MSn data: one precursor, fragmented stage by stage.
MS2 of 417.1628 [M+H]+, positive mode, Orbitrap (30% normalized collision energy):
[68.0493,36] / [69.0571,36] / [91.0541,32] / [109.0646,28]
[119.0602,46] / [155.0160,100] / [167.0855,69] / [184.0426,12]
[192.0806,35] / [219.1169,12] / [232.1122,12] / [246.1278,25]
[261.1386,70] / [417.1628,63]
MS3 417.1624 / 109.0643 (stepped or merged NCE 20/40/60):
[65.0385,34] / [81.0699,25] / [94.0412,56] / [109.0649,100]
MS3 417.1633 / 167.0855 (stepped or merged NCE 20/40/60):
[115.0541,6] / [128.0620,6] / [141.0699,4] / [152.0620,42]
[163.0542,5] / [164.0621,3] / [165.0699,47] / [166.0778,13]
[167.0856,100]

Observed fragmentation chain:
C25H25N2O2S+, minus C12H14N2O2S gives C13H11+
formula: C25H24N2O2S
smiles: Cc1ccc(S(=O)(=O)N2CCC(C(C#N)(c3ccccc3)c3ccccc3)C2)cc1
